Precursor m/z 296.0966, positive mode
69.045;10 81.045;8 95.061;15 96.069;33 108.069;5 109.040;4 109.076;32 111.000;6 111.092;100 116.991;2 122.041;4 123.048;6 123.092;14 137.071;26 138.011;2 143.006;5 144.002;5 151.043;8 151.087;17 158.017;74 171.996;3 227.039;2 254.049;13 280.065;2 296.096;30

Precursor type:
[M+H]+
What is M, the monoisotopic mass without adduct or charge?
295.0888
Formula:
C14H15ClFN3O
Key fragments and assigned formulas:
158.017 C7H6ClFN+, 137.071 C7H9N2O+, 111.092 C6H11N2+, 109.076 C6H9N2+, 96.069 C5H8N2+
Substructure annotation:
amide, benzene ring, imidazole, aryl fluoride, aryl chloride
Suggested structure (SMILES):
CC(C)c1nccn1CC(=O)Nc1cc(Cl)ccc1F
Which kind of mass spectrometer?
Bruker timsTOF Pro 2
Which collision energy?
40 eV
CCS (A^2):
170.6
